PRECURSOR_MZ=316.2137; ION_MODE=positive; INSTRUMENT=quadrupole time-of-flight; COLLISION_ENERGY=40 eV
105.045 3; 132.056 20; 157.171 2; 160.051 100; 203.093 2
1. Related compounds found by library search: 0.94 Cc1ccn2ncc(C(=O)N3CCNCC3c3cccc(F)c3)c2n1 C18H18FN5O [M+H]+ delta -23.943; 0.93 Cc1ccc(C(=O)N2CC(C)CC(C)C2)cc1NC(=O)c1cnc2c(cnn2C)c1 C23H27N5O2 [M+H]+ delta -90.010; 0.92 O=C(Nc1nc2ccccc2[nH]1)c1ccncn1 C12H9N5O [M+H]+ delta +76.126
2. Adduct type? [M+H]+
3. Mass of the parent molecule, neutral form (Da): 315.2059
4. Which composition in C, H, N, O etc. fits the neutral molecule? C17H25N5O
5. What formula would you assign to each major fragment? 160.051 C8H6N3O+; 132.056 C7H6N3+; 105.045 C6H5N2+
6. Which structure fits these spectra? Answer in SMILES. Cc1[nH]nc2ncc(C(=O)N3CCN(CCC(C)C)CC3)cc12
